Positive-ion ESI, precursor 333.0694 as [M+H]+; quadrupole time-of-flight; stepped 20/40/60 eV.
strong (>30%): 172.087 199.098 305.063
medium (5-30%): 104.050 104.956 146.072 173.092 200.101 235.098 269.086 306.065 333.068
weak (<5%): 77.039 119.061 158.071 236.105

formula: C14H13ClN6S
smiles: Clc1snnc1CN1CCn2c(nnc2-c2ccccc2)C1
